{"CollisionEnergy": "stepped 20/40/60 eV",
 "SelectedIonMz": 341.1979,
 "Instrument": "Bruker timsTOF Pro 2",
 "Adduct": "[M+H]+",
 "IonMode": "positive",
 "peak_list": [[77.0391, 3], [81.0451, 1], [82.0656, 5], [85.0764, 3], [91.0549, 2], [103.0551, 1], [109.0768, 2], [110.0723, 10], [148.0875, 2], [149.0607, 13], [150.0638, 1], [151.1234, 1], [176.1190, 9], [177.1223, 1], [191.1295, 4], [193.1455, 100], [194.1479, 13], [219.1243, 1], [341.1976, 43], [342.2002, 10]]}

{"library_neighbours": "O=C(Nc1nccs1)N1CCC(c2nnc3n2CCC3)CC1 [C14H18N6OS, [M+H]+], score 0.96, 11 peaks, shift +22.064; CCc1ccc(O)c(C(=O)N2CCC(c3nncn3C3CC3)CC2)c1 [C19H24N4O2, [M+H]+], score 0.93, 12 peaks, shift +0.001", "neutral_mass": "340.1899", "candidate_formulas": "C19H24N4O2 (+2.1 ppm), C17H29N2O3P (-2.8 ppm), C16H28ClF3N2 (+3.9 ppm); 39 CHNOPSFCl formulas within 10 ppm", "formula": "C19H24N4O2", "rdbe": "10", "groups": "amide; phenol; benzene ring; piperidine", "smiles": "CCc1ccc(O)c(C(=O)N2CCC(c3nnc4n3CCC4)CC2)c1"}
